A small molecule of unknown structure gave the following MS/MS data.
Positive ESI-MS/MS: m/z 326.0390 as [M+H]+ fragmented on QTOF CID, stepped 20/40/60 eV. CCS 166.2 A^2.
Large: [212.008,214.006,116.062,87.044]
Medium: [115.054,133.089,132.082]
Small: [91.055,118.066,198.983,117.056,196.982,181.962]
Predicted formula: C14H16BrNO3. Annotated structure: O=C(NC1(c2cccc(Br)c2)CC1)C1COCCO1.
